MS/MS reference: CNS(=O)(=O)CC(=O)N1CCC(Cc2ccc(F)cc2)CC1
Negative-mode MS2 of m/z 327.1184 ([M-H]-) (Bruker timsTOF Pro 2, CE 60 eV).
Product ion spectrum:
peak_mz: [135.0616,109.0461,86.0255,76.9705,118.9664,133.0437,63.9618,109.0502]
intensity: [100,61,60,34,12,12,10,8]
assignment: ["C9H8F-","C7H6F-",null,"CHO2S-",null,"C4H9N2OS-","O2S-",null]
CCS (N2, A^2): 177.6
